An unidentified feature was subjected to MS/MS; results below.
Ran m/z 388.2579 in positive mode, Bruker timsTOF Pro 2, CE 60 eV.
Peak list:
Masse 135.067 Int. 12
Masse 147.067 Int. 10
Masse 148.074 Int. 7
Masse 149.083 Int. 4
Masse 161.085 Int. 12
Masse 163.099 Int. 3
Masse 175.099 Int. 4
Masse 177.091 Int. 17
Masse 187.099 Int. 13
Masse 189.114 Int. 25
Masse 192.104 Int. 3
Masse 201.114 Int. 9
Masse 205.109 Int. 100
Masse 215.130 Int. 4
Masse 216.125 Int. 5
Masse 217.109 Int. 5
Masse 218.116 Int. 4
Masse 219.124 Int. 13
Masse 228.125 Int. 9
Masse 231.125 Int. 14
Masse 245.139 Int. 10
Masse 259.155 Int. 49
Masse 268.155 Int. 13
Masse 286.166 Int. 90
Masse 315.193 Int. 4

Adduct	[M+H]+
Neutral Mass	387.2495
Precursor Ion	C18H30N9O+
Fragments	286.166 C15H20N5O+; 259.155 C14H19N4O+; 231.125 C12H15N4O+; 205.109 C10H13N4O+; 189.114 C10H13N4+
Formula	C18H29N9O
Smiles	CN(C)CC1CC(O)CN1c1cc(N2CCC(c3nnnn3C)CC2)ncn1
